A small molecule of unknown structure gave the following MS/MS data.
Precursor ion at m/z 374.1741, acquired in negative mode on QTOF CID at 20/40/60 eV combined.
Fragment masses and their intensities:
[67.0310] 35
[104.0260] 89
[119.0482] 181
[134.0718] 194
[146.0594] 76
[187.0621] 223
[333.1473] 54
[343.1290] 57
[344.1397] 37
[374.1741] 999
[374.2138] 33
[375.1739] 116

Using [M-H]-, the arithmetic 374.1741 + 1.0073 gives 375.1814 Da for M.
Note: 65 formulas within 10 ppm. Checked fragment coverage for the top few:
C17H22FN7O2 -1.4 ppm, 89%
C20H21N7O +1.6 ppm, 89%
C16H26FN3O6 +2.2 ppm, 89%
C18H26N5O2P -2.8 ppm, 89%
C19H26ClN5O -3.2 ppm, 89%
Rather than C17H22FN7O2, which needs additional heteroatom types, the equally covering C20H21N7O is selected (+1.6 ppm, RDBE 14).
Interpreting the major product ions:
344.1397 C19H16N6O-, loss of CH4N
343.1290 C19H15N6O-, loss of CH5N
187.0621 C9H7N4O-, loss of C11H13N3
146.0594 C9H8NO-, loss of C11H12N6
119.0482 C8H7O-, loss of C12H13N7
104.0260 C5H2N3-, loss of C15H18N4O
67.0310 C3H3N2-, loss of C17H17N5O
ID: Cn1cc(-c2nn(C)cc2C(=O)NCc2cccc(Cn3cccn3)c2)cn1  FORMULA: C20H21N7O
